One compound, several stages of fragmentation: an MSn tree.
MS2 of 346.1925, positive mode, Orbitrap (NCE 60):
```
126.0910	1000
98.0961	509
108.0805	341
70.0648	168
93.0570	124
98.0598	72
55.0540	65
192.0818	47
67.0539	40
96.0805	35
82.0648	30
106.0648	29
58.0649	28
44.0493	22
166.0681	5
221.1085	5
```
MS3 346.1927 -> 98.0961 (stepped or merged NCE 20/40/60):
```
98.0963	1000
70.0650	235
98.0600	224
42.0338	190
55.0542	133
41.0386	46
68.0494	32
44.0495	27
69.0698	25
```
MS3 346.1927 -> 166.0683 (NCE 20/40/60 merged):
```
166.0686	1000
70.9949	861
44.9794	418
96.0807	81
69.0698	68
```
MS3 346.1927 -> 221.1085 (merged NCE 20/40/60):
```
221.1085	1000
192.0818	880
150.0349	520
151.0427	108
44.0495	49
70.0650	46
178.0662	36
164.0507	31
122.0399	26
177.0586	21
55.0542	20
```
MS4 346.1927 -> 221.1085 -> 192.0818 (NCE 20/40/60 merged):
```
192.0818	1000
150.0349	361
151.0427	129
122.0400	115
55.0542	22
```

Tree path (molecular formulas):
C19H25FN3O2+ -(C13H13FN2O2)-> C6H12N+
C19H25FN3O2+ -(C7H11NO)-> C12H14FN2O+ -(CH3N)-> C11H11FNO+
Adduct: [M+H]+. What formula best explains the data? C19H24FN3O2. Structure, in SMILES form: CN1CCC(C(=O)N2CCCC(c3nc4ccc(F)cc4o3)C2)CC1.
